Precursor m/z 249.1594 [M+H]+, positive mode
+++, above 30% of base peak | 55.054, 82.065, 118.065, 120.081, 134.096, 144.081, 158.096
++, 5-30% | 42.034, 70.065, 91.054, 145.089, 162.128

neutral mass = 248.1525
candidate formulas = C14H20N2O2 (-1.4 ppm), C9H21ClN6 (+2.0 ppm), C7H20N8S (-4.2 ppm), C7H17FN8O (+4.8 ppm)
formula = C14H20N2O2
fragments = 158.096 C11H12N+; 144.081 C10H10N+; 134.096 C9H12N+; 120.081 C8H10N+; 118.065 C8H8N+; 82.065 C5H8N+; 55.054 C4H7+; 42.034 C2H4N+
diagnostic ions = 91.054 = benzyl/tropylium
rdbe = 6
smiles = CCC1CN(C)c2ccccc2CN1CC(=O)O
instrument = Orbitrap ID-X
collision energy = NCE 60%
